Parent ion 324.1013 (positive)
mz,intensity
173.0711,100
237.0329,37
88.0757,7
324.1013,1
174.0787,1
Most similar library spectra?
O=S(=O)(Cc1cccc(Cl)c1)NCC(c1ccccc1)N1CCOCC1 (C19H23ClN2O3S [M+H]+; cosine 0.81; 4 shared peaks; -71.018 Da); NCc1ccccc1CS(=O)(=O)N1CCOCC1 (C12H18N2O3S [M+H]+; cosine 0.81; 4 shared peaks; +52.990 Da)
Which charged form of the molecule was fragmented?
[M+H]+
MONOISOTOPIC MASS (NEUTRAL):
323.0940
Deduce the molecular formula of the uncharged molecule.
C14H17N3O4S
Determine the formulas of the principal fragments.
237.0329 C10H9N2O3S+; 173.0711 C10H9N2O+; 88.0757 C4H10NO+
Write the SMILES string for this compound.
COc1ccc2cccc(NS(=O)(=O)N3CCOCC3)c2n1
Instrument:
Orbitrap ID-X
Which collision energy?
20% (normalized)
